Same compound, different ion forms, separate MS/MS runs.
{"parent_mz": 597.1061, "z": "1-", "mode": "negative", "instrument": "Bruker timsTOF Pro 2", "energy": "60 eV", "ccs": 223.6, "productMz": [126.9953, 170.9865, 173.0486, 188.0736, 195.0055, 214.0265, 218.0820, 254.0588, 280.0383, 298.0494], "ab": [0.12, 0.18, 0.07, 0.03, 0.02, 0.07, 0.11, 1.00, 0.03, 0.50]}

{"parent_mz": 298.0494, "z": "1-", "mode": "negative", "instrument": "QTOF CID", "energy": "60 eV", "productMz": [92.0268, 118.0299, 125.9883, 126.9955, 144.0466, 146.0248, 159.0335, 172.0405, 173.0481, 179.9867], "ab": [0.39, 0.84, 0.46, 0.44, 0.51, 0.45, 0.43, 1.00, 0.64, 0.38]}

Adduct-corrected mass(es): 299.0567 from 597.1061 as [2M-H]-; 299.0567 from 298.0494 as [M-H]-.
Q: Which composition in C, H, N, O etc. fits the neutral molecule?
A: C13H14ClNO5
Q: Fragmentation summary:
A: from the [M-H]- precursor, 173.0481 C10H7NO2-, 172.0405 C10H6NO2-, 144.0466 C9H6NO-, 125.9883 C6H3ClO-, 118.0299 C7H4NO-
Q: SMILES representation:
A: O=C(O)CC1CN(C(=O)c2cc(O)ccc2Cl)CCO1
